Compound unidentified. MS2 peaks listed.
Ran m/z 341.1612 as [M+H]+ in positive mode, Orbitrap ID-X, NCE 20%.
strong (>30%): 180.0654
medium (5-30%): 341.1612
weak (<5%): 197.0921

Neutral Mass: 340.1535
Precursor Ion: C18H21N4O3+
Fragments: 180.0654 C9H10NO3+
Formula: C18H20N4O3
Rdbe: 11
Groups: amide; methoxy; benzene ring; pyridine; imidazole
Name: EiM08-43218
Smiles: O=C(Cn1cc(OC)c(=O)cc1C)NCCc1nc2ccccc2[nH]1
